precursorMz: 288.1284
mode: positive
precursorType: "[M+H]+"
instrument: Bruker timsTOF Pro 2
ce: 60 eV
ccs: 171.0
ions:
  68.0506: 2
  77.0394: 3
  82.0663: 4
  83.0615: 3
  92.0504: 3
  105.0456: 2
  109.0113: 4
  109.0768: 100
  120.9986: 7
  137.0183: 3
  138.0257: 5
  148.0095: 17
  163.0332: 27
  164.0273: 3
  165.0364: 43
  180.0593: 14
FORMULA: C14H17N5S
SMILES: CCc1cc2c(NCc3[nH]nc(C)c3C)ncnc2s1
